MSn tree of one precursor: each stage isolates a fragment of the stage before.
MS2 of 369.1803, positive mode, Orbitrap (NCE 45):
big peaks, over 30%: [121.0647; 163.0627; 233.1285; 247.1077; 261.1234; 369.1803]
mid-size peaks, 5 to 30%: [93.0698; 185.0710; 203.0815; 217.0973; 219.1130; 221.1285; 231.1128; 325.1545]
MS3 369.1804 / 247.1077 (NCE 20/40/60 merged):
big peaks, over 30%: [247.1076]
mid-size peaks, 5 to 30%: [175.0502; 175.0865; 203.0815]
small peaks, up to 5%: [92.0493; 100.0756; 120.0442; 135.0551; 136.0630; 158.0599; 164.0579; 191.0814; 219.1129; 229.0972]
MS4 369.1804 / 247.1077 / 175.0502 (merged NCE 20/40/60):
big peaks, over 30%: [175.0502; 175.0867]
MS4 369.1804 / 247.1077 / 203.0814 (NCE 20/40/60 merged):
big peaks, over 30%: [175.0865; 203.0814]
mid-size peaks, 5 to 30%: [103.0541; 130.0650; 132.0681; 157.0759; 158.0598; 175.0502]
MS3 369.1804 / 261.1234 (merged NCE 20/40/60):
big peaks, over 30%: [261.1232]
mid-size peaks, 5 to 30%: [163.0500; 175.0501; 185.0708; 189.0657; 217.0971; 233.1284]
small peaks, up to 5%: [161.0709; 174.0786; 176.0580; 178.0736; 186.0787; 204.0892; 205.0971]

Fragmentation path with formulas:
C21H25N2O4+, minus C8H10O gives C13H15N2O3+, minus C4H8O gives C9H7N2O2+
C21H25N2O4+, minus C8H10O gives C13H15N2O3+, minus C2H4O gives C11H11N2O2+
C21H25N2O4+, minus C7H8O gives C14H17N2O3+
{"adduct": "[M+H]+", "formula": "C21H24N2O4", "smiles": "COc1cc(NC(=O)COc2cccc(C)c2)ccc1N1CCCCC1=O"}
